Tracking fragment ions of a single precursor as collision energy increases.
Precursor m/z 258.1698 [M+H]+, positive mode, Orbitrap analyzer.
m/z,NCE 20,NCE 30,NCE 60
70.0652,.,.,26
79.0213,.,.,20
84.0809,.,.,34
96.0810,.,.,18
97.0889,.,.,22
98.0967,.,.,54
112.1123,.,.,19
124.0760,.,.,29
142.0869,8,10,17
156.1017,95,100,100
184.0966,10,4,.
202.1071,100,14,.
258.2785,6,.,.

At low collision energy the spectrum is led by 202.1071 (C9H16NO4+); at high energy, 156.1017 (C8H14NO2+) takes over.
Question: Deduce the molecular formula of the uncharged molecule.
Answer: C13H23NO4
Question: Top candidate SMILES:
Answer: COC(=O)C1(C)CCCN(C(=O)OC(C)(C)C)C1
